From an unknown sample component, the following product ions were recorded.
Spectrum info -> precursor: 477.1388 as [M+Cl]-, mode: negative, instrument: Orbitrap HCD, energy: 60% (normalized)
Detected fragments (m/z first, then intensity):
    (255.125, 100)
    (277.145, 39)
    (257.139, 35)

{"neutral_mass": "442.1686", "precursor_ion": "C19H27ClFN4O5S-", "fragments": "255.125 C14H15N4O-", "formula": "C19H27FN4O5S", "rdbe": "8", "groups": "amide; aniline nitrogen; sulfonamide; carbamate; benzene ring; piperidine; aryl fluoride", "smiles": "CN1c2cc(F)c(NC(=O)C3CCCN(C(=O)OC(C)(C)C)C3)cc2N(C)S1(=O)=O"}
